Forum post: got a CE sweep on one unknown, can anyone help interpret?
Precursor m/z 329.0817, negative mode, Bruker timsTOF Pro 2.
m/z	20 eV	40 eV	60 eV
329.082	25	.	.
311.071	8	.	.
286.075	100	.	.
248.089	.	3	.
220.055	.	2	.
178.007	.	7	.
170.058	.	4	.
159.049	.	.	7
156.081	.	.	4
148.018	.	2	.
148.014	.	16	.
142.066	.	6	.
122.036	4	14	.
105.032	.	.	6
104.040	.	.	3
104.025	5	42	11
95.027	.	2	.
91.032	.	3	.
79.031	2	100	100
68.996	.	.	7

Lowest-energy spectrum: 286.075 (C15H13ClN3O-) on top. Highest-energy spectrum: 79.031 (C4H3N2-) on top.
ADDUCT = [M-H]-
FRAGMENTS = 286.075 C15H13ClN3O-, 148.014 C6H2N3O2-, 122.036 C5H4N3O-, 104.025 C5H2N3-, 79.031 C4H3N2-
FORMULA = C16H15ClN4O2
SMILES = NC(=O)c1nccnc1C(=O)NCC1(c2ccccc2Cl)CC1
